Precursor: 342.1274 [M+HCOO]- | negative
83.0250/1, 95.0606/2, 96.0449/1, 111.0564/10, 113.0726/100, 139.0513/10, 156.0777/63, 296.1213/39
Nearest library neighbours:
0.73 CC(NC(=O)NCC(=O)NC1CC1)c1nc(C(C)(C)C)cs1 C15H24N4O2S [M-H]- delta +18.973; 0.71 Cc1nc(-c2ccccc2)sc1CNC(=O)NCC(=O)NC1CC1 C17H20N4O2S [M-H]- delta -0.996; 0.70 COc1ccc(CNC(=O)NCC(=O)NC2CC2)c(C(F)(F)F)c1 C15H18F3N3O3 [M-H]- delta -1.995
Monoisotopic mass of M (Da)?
297.1289
Give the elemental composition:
C14H17F2N3O2
Major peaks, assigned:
296.1213 C14H16F2N3O2-; 156.0777 C6H10N3O2-; 113.0726 C5H9N2O-
Substructures:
amide, urea, benzene ring, aryl fluoride
Inferred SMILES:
O=C(CNC(=O)NCCc1cccc(F)c1F)NC1CC1
Instrument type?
Bruker timsTOF Pro 2
CE:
stepped 20/40/60 eV
CCS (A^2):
175.6
